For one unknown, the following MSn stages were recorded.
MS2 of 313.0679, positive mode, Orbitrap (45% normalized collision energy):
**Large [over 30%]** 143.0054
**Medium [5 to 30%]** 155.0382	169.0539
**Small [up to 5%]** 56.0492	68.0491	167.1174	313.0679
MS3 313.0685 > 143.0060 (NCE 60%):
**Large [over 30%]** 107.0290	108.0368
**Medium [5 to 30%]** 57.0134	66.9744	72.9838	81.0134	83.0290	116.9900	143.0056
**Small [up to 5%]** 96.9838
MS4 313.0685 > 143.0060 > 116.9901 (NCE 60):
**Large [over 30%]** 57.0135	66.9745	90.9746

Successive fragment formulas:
C13H15ClFN4S+ -(C6H10N4S)-> C7H5ClF+ -(C2H2)-> C5H3ClF+
Question: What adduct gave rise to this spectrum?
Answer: [M+H]+
Question: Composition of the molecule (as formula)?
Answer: C13H14ClFN4S
Question: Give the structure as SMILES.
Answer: Fc1cccc(Cl)c1CN1CCN(c2cnsn2)CC1
